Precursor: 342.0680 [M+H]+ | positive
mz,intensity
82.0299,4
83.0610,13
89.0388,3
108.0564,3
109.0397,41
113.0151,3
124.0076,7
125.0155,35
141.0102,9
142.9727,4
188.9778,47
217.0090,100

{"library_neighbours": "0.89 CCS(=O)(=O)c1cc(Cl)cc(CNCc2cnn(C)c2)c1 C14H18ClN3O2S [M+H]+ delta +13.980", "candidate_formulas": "C14H16ClN3O3S (+1.9 ppm), C13H16N3O4PS (+2.4 ppm), C8H17ClN7O2PS (+4.9 ppm); 108 CHNOPSFCl formulas within 10 ppm", "formula": "C14H16ClN3O3S", "fragments": "217.0090 C9H10ClO2S+, 188.9778 C7H6ClO2S+, 125.0155 C7H6Cl+, 109.0397 C5H5N2O+, 83.0610 C4H7N2+", "groups": "amide, sulfone, benzene ring, pyrazole, aryl chloride", "smiles": "CCS(=O)(=O)c1cc(Cl)cc(CNC(=O)c2cnn(C)c2)c1", "instrument": "Bruker timsTOF Pro 2", "collision_energy": "40 eV", "ccs": "170.5"}
